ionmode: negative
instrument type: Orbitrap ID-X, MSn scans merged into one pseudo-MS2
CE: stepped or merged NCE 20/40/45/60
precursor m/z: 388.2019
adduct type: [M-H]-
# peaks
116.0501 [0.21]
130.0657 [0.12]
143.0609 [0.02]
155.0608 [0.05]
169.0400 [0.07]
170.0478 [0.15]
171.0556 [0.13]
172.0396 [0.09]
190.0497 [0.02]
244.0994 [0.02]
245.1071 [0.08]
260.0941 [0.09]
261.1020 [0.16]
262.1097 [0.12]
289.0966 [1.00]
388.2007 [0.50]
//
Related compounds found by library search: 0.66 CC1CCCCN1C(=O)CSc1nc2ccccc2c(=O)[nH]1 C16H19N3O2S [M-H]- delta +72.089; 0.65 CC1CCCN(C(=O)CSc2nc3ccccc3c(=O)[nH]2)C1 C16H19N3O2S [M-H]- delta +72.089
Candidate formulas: C19H27F4N3O (+0.4 ppm), C14H25F2N9O2 (-1.9 ppm), C24H27N3O2 (-3.0 ppm), C16H34ClF2N3OS (+3.2 ppm); 32 CHNOPSFCl formulas within 5 ppm
Top-ranked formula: C24H27N3O2
Best-matching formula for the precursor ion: C24H26N3O2-
Key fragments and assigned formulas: 289.0966 C18H13N2O2-; 261.1020 C17H13N2O-; 116.0501 C8H6N-
Ring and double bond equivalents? 13
Groups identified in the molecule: amide, benzene ring, indole, piperidine
Identify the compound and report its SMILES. Cc1cccc(C(=O)Nc2c(C(=O)N3CCC(C)CC3)[nH]c3ccc(C)cc23)c1
Identity: 3-methyl-N-[5-methyl-2-(4-methylpiperidine-1-carbonyl)-1H-indol-3-yl]benzamide
